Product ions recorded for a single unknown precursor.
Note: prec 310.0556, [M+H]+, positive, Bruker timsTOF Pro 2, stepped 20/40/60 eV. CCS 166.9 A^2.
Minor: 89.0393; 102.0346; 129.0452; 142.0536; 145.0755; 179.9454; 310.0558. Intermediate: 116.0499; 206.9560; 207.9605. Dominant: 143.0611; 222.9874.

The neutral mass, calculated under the [M+H]+ assumption, is 310.0556 - 1.0073 = 309.0483 Da.
The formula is C13H16BrN3O (+2.1 ppm, RDBE 7).
Assign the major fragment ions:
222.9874 C9H8BrN2+, loss of C4H9NO
206.9560 C8H4BrN2+, loss of C5H13NO
143.0611 C9H7N2+, loss of C4H10BrNO
116.0499 C8H6N+, loss of C5H11BrN2O
Confirmed: CN(CC(=O)NC(C)C)c1ccc(C#N)cc1Br (C13H16BrN3O).
